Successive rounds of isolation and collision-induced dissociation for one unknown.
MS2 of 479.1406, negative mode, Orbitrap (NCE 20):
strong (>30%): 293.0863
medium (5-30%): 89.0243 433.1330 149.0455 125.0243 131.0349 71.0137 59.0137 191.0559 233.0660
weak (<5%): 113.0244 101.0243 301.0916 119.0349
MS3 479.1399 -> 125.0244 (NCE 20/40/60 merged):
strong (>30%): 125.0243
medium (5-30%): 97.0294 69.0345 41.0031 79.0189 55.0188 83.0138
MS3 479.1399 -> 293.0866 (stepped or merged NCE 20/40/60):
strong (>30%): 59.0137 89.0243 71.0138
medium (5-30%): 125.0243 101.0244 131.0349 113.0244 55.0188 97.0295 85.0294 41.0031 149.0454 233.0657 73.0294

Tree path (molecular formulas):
C19H27O14- -(C13H22O11)-> C6H5O3-
C19H27O14- -(C8H10O5)-> C11H17O9-
adduct	[M+HCOO]-
formula	C18H26O12
class	Organooxygen compounds / Carbohydrates and carbohydrate conjugates
name	2-(4-Hydroxy-3-methoxyphenoxy)-6-[(3,4,5-trihydroxyoxan-2-yl)oxymethyl]oxane-3,4,5-triol
smiles	COc1cc(OC2OC(COC3OCC(O)C(O)C3O)C(O)C(O)C2O)ccc1O
